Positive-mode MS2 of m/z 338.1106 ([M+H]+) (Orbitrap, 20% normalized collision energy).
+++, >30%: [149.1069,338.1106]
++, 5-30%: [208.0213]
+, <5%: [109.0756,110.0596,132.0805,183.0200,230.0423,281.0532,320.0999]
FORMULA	C16H14F3N3O2
FRAGMENTS	149.1069 C9H13N2+
SMILES	O=c1[nH]cc(C(F)(F)F)cc1C(=O)N(Cc1ccccn1)C1CC1
